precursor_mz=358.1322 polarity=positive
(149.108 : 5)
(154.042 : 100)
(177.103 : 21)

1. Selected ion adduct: [M+H]+
2. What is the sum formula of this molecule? C19H20ClN3O2
3. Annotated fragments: 177.103 C10H13N2O+, 154.042 C8H9ClN+, 149.108 C9H13N2+
4. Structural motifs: amide, lactam, aniline nitrogen, benzene ring, aryl chloride
5. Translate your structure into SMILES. Cc1c(Cl)cccc1NCC(=O)N1c2ccccc2NC(=O)C1(C)C
6. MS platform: Bruker timsTOF Pro 2
7. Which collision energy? 20 eV
8. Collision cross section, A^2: 186.7
